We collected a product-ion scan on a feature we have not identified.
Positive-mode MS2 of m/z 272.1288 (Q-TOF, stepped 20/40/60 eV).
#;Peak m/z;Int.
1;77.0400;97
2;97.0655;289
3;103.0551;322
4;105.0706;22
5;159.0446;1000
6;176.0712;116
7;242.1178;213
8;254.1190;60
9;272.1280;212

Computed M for [M+H-H2O]+: 272.1288 + 17.0033 = 289.1321
My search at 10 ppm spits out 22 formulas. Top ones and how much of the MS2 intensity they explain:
C9H19N7O2S 0.0 ppm, 100%
C7H21FN5O4P +2.0 ppm, 100%
C16H19NO4 +2.4 ppm, 100%
C11H20ClN5O2 +5.3 ppm, 100%
C9H16FN7O3 +7.7 ppm, 100%
Rather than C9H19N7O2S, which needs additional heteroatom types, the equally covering C16H19NO4 is selected (+2.4 ppm, RDBE 8).
Assign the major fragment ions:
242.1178 C15H16NO2+, loss of formaldehyde (CH2O)
176.0712 C10H10NO2+, loss of C6H8O
159.0446 C10H7O2+, loss of C6H11NO
103.0551 C8H7+, loss of C8H11NO3
97.0655 C6H9O+, loss of C10H9NO2
The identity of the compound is Cc1ccc2oc(C(=O)NCC3(O)CCOCC3)cc2c1, formula C16H19NO4.
